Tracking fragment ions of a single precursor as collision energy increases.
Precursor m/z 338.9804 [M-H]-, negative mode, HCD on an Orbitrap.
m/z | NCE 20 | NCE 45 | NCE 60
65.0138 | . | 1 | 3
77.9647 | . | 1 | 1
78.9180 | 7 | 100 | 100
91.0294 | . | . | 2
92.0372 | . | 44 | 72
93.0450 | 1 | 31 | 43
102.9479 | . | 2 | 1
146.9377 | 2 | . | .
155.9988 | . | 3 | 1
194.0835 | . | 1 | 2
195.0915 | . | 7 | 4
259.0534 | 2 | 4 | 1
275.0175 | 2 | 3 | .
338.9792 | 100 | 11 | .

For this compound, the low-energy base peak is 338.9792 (C13H12BrN2O2S-) and the high-energy base peak is 78.9180 (Br-).
{"formula": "C13H13BrN2O2S", "smiles": "Cc1cc(Br)c(S(=O)(=O)Nc2ccncc2)cc1C"}
